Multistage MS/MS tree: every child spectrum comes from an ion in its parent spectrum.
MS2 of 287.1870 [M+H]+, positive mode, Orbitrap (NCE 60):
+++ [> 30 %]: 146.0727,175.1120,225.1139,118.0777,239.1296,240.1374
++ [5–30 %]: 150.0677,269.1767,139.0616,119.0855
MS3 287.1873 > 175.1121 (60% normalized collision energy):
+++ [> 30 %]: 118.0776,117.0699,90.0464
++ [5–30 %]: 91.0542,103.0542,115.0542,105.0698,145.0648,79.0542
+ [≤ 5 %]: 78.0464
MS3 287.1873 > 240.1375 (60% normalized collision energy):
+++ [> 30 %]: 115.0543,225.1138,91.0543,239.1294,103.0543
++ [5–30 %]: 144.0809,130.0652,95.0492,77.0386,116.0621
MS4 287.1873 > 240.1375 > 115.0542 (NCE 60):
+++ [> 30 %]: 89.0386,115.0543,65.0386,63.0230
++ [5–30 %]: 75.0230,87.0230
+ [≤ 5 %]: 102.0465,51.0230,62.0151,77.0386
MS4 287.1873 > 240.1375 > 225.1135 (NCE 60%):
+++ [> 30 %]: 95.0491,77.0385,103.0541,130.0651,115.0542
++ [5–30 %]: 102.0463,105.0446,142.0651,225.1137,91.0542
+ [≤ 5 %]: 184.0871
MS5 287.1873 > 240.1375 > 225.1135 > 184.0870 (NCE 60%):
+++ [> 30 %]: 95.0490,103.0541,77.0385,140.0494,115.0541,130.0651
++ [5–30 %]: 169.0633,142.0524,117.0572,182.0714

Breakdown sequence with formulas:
C16H23N4O+ -(C4H8N4)-> C12H15O+
- Best-fit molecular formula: C16H22N4O
- SMILES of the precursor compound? CCC(C)(C)c1ccc(C(=O)Nc2nc(C)n(C)n2)cc1
